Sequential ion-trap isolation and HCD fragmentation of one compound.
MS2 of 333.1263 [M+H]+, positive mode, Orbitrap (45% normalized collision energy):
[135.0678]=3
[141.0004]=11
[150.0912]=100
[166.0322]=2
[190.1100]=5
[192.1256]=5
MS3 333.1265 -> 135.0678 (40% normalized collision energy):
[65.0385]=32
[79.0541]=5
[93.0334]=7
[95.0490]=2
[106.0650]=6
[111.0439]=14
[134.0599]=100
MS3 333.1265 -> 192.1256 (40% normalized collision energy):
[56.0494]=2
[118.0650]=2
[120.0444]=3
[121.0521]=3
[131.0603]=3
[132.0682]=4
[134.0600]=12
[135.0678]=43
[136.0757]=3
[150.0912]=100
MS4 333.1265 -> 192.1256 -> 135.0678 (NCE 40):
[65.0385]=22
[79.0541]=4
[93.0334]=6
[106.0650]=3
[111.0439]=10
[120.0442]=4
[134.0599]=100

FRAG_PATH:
C17H21N2O3S+ -(C9H12NO2S)-> C8H9NO+
C17H21N2O3S+ -(C6H5O2S)-> C11H16N2O+ -(C3H7N)-> C8H9NO+
formula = C17H20N2O3S
smiles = COc1ccccc1N1CCN(Cc2ccsc2C(=O)O)CC1
